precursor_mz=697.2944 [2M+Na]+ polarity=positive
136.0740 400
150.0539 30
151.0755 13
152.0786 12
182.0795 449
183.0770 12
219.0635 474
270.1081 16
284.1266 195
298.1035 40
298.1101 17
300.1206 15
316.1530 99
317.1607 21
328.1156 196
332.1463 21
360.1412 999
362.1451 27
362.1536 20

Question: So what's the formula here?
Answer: C17H23NO6
Question: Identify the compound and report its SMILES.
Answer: COCC1(C(=O)O)CCCN1C(=O)Cc1c(OC)cccc1OC
Question: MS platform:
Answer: Bruker timsTOF Pro 2
Question: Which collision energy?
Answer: 60 eV
Question: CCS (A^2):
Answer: 243.6
